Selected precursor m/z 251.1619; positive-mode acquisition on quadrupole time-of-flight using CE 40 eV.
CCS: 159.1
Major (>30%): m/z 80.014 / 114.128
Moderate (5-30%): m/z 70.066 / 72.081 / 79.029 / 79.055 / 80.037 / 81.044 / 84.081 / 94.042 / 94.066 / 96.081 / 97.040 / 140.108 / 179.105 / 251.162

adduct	[M+H]+
formula	C11H18N6O
smiles	CCCN(CC(C)(C)O)c1ccc2nnnn2n1
